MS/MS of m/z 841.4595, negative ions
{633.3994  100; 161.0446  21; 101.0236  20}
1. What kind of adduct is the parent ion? [M+HCOO]-
2. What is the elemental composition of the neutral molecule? C42H68O14
3. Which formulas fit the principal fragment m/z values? 633.3994 C36H57O9-
4. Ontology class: Lipids and lipid-like molecules / Prenol lipids
5. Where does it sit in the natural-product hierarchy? Terpenoids / Triterpenoids
6. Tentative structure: CC1(C)CCC2(C(=O)OC3OC(CO)C(O)C(O)C3O)C(O)CC3(C)C(=CCC4C5(C)CCC(OC6OC(CO)C(O)C(O)C6O)C(C)(C)C5CCC43C)C2C1
7. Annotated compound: Eclalbasaponin I
8. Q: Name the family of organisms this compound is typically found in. Asteraceae
9. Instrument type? Orbitrap ID-X
10. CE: 30% (normalized)
